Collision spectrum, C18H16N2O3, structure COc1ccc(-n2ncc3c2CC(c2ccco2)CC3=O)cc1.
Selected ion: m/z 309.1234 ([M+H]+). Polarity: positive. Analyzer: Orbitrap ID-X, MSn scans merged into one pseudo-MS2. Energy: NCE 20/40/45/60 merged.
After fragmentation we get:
309.1232[87]  267.1128[9]
266.1051[9]  199.0865[29]
187.0866[12]  184.0630[6]
172.0757[8]  172.0630[5]
156.0680[10]  144.0681[4]
129.0572[4]  121.0282[75]
117.0572[3]  116.0493[6]
93.0333[14]  65.0384[100]
